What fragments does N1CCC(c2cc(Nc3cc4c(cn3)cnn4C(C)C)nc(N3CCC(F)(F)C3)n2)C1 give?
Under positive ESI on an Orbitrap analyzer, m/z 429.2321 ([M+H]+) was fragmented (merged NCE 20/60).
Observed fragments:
94.065=14
96.080=4
178.097=6
197.088=10
202.109=4
222.084=4
224.095=4
226.109=10
238.109=12
268.156=4
280.157=4
330.153=4
336.137=4
344.143=3
356.143=25
358.159=26
370.159=12
398.191=7
400.206=11
429.232=100
